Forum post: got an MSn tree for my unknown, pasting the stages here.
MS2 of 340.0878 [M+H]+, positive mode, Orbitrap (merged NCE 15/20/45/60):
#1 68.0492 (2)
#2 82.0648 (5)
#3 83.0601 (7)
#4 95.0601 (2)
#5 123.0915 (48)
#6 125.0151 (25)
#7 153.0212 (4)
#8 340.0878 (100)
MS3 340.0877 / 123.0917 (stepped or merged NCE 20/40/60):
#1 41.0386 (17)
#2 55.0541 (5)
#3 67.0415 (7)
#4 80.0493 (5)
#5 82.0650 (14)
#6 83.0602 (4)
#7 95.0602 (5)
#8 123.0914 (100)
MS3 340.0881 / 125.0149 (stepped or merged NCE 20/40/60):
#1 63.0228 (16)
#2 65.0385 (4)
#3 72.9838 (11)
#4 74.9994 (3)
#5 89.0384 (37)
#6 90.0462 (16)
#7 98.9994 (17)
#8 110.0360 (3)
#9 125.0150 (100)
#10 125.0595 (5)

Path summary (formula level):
C15H19ClN3O2S+, minus C8H8ClNO2S gives C7H11N2+
C15H19ClN3O2S+, minus C8H13N3O2S gives C7H6Cl+
Question: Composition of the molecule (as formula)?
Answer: C15H18ClN3O2S
Question: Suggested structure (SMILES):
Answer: Cc1c(Cl)cccc1S(=O)(=O)N1CC(Cn2ccnc2C)C1
Question: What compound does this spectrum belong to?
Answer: 1-{[1-(3-chloro-2-methylbenzenesulfonyl)azetidin-3-yl]methyl}-2-methyl-1H-imidazole
